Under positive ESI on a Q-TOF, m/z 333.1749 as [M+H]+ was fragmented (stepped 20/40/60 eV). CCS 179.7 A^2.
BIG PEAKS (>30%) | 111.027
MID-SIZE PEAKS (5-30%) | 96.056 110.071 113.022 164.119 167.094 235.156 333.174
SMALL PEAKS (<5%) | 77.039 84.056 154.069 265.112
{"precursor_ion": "C17H25N4OS+", "formula": "C17H24N4OS", "rdbe": "8", "groups": "amide; tertiary amine; thiophene; pyrazole", "smiles": "Cc1ccsc1CN(C)CC(=O)Nc1ccnn1C1CCCC1", "name": "N-(1-cyclopentyl-1H-pyrazol-5-yl)-2-{methyl[(3-methylthiophen-2-yl)methyl]amino}acetamide"}
